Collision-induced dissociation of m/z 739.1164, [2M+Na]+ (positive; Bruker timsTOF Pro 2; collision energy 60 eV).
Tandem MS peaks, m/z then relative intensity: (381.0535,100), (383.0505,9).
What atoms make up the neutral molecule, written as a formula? C17H12ClFN4O2.
